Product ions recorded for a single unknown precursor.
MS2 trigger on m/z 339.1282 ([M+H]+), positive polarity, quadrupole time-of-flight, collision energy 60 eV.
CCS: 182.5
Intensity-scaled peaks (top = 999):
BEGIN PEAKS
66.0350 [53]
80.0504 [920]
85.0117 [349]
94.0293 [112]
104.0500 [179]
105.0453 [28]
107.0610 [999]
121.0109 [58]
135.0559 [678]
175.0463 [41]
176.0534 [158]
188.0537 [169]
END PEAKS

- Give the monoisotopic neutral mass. 338.1201
- Elemental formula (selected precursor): C18H19N4OS+
- Identify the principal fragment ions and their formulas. 188.0537 C11H10NS+; 135.0559 C7H7N2O+; 107.0610 C6H7N2+
- Formula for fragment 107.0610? C6H7N2+
- How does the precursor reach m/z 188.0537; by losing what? C7H9N3O
- Elemental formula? C18H18N4OS
- DBE: 12
- What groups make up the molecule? amide, benzene ring, thiazole, pyrimidine
- Library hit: 2,4-dimethyl-N-[2-(2-phenyl-1,3-thiazol-4-yl)ethyl]pyrimidine-5-carboxamide
- SMILES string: Cc1ncc(C(=O)NCCc2csc(-c3ccccc3)n2)c(C)n1
